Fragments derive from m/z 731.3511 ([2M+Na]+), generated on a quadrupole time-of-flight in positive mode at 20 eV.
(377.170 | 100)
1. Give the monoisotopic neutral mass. 354.1804
2. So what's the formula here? C18H22N6O2
3. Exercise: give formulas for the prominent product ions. 377.170 C18H22N6NaO2+
